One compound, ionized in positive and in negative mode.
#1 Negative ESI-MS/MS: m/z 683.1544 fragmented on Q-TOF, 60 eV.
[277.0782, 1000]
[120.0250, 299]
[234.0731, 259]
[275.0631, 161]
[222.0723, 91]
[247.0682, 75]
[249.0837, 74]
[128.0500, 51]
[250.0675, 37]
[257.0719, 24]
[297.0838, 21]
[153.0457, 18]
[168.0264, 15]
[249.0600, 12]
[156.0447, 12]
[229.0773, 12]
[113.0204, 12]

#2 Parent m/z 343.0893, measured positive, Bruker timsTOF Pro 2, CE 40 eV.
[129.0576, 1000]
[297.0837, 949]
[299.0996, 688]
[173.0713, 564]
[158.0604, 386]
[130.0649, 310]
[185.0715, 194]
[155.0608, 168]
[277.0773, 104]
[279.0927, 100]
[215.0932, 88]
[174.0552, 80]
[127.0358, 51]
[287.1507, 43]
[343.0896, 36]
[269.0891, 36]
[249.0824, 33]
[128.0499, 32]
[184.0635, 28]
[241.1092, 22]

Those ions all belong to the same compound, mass 342.0808 from 683.1544 as [2M-H]-, 342.0820 from 343.0893 as [M+H]+.
{"formula": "C18H12F2N2O3", "fragments": "from the [M+H]+ precursor, 299.0996 C17H13F2N2O+; 297.0837 C17H11F2N2O+; 173.0713 C10H9N2O+; 158.0604 C10H8NO+; 129.0576 C9H7N+", "smiles": "O=C(NC(C(=O)O)c1ccc(F)cc1F)c1ccc2ncccc2c1"}
